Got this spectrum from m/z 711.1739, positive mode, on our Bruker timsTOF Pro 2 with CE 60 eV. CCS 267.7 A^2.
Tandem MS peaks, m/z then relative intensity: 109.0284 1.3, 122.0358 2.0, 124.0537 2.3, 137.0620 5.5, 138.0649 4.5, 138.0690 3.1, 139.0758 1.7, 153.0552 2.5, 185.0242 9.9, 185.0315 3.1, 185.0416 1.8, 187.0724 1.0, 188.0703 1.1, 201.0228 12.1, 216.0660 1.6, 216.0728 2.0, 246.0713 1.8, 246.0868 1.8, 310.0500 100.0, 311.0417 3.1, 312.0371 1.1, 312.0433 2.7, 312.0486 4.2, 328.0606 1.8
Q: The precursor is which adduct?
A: [2M+H]+
Q: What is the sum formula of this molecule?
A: C14H17N3O6S
Q: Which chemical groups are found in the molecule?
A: ester; methoxy; sulfonamide; benzene ring; pyrazole
Q: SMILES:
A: O(C)c1cc(S(=O)(=O)Nc2cc(C(=O)OCC)n[nH]2)ccc1OC
